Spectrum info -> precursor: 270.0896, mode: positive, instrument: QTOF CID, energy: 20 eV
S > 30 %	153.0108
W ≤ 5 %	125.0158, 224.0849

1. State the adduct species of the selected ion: [M+H]+
2. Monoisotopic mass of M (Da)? 269.0819
3. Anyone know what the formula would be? C13H16ClNO3
4. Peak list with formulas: 153.0108 C8H6ClO+, 125.0158 C7H6Cl+
5. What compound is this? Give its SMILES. CN(C(=O)c1cccc(Cl)c1C)C(CC)C(=O)O
